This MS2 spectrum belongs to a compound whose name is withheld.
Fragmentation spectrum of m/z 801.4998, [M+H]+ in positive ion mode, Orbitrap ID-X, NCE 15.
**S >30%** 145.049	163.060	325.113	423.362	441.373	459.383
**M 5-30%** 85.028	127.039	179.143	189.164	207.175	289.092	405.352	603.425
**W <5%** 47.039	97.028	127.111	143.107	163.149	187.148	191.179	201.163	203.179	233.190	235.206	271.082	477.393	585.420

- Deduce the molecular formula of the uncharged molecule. C42H72O14
- Identify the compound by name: Mogroside II-A
- Candidate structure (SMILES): CC(CCC(OC1OC(CO)C(O)C(O)C1OC1OC(CO)C(O)C(O)C1O)C(C)(C)O)C1CCC2(C)C3CC=C4C(CCC(O)C4(C)C)C3(C)C(O)CC12C
